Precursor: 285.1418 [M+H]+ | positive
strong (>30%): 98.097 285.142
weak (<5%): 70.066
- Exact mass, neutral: 284.1336
- What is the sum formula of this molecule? C14H18F2N2O2
- RDBE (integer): 6
- Resolved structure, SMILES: CN1CCCCC1C(=O)Nc1ccc(OC(F)F)cc1
- Instrument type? Bruker timsTOF Pro 2
- Collision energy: stepped 20/40/60 eV
- Collision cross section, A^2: 169.1
